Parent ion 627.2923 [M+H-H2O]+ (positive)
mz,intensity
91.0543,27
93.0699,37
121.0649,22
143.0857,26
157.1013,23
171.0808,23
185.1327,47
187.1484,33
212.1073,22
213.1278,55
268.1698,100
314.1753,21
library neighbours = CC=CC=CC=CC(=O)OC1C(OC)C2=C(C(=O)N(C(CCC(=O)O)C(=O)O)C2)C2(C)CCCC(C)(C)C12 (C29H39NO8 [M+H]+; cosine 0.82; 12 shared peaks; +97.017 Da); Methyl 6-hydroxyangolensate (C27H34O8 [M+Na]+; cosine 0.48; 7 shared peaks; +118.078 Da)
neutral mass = 644.2945
formula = C33H44N2O11
precursor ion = C33H43N2O10+
rdbe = 13
groups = carboxylic acid, ester, lactam, secondary amine
smiles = OC(=O)CCC(C(=O)O)N1CC2=C(C1=O)C1(C)CCCC(C)(C)C1C(OC(=O)C=CC=CC=CC)C2NC(CCC(=O)O)C(=O)O
instrument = Orbitrap ID-X
collision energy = NCE 60%
